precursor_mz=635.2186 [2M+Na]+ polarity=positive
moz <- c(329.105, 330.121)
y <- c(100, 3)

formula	C14H18N4O2S
instrument	Bruker timsTOF Pro 2
collision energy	40 eV
ccs	227.8
